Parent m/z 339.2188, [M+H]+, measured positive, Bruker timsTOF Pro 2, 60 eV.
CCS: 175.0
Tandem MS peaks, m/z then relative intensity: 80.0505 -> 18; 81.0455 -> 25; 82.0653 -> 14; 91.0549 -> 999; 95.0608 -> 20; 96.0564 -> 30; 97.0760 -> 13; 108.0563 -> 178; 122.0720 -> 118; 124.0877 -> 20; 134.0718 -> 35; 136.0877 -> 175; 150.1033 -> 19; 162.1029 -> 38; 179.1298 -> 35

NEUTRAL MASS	338.2107
FORMULA	C20H26N4O
RDBE	10
SMILES	CCCC(C(=O)N1CCCN(c2cccnn2)CC1)c1ccccc1
